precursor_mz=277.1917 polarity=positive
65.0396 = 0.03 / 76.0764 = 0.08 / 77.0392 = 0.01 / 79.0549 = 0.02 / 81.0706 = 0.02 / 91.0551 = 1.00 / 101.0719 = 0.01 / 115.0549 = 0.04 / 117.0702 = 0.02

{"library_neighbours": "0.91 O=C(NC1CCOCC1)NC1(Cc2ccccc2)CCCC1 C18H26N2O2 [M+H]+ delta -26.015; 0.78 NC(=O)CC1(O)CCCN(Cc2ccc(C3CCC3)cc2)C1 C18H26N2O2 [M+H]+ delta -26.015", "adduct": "[M+H]+", "neutral_mass": "276.1838", "formula": "C16H24N2O2", "precursor_ion": "C16H25N2O2+", "smiles": "CN(CCO)C(=O)NC1CCC(Cc2ccccc2)C1", "instrument": "Bruker timsTOF Pro 2", "collision_energy": "60 eV", "ccs": "165.9"}
